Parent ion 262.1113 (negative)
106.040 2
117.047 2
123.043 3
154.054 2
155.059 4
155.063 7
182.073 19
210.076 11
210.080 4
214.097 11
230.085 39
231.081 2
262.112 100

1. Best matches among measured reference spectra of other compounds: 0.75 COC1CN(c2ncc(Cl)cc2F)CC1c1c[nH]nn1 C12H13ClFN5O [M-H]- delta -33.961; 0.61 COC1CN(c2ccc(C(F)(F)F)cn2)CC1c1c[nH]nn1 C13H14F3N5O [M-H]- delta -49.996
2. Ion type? [M-H]-
3. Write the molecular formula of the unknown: C12H14FN5O
4. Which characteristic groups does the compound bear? methoxy, pyridine, pyrrolidine, aryl fluoride
5. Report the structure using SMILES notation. COC1CN(c2ncccc2F)CC1c1c[nH]nn1
6. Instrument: Bruker timsTOF Pro 2
7. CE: 20 eV
8. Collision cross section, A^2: 163.0
